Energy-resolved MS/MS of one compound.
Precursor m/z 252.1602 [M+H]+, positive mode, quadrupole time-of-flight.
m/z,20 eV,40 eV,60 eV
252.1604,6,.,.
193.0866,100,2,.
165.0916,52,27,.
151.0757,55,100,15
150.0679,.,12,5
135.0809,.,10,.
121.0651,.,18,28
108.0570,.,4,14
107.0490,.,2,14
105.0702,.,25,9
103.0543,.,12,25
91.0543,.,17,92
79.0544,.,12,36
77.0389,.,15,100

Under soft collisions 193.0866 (C11H13O3+) leads; under hard collisions 77.0389 (C6H5+) leads.
Best-fit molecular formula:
C14H21NO3
Compound:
3-(3,5-dimethoxyphenyl)-N-(propan-2-yl)propanamide
Tentative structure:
COc1cc(CCC(=O)NC(C)C)cc(OC)c1
